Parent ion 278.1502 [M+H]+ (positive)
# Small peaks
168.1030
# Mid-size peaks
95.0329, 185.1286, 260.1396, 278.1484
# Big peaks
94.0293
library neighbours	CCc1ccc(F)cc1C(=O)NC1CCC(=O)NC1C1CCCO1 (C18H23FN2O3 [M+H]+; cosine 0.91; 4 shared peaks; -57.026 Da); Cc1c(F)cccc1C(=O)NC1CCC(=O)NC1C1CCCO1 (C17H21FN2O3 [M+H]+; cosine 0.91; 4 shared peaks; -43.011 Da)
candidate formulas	C14H19N3O3 (+1.0 ppm), C12H21F2N3S (+1.8 ppm), C14H22ClF2N (+7.4 ppm), C14H19F4N (-8.8 ppm); 12 CHNOPSFCl formulas within 10 ppm
formula	C14H19N3O3
fragments	260.1396 C14H18N3O2+, 185.1286 C9H17N2O2+, 168.1030 C9H14NO2+, 94.0293 C5H4NO+
rdbe	7
smiles	O=C1CCC(NC(=O)c2cc[nH]c2)C(C2CCCO2)N1
instrument	Bruker timsTOF Pro 2
collision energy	20 eV
ccs	165.7
